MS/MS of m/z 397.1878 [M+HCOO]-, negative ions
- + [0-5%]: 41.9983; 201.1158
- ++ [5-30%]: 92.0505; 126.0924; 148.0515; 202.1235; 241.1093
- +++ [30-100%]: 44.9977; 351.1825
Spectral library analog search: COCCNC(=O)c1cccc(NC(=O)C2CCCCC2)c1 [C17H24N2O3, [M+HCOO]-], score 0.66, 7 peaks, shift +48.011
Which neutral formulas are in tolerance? C17H28ClF3N2 (+0.8 ppm), C20H24N4O2 (-0.9 ppm), C17H33FO2S2 (-2.8 ppm), C19H28O6 (+2.9 ppm); 20 CHNOPSFCl formulas within 5 ppm
Formula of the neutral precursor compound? C20H24N4O2
Major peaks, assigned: 351.1825 C20H23N4O2-, 241.1093 C13H13N4O-, 202.1235 C13H16NO-, 148.0515 C7H6N3O-, 126.0924 C7H12NO-, 92.0505 C6H6N-, 41.9983 CNO-
Which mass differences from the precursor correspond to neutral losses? CH2O2 (formic acid from the adduct) to 351.1825
Double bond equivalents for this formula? 11
Suggested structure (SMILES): O=C(Nc1cc2n(n1)CCC2)c1cccc(NC(=O)C2CCCCC2)c1
Instrument: Orbitrap ID-X, MSn scans merged into one pseudo-MS2
Collision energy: stepped or merged NCE 15/20/40/60
